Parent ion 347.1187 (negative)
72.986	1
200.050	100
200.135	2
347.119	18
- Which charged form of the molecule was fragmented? [M-H]-
- Possible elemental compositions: C16H20N4O3S (+1.0 ppm), C22H21O2P (-5.6 ppm), C8H16F4N8O3 (-6.2 ppm); 86 CHNOPSFCl formulas within 10 ppm
- MolecularFormula: C16H20N4O3S
- Identify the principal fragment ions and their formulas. 200.050 C7H10N3O2S-
- Write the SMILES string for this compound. COC(=O)CCCc1nnc(NC(=O)NC(C)c2ccccc2)s1
- Which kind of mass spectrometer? Bruker timsTOF Pro 2
- Energy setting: 20 eV
- CCS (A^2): 195.1
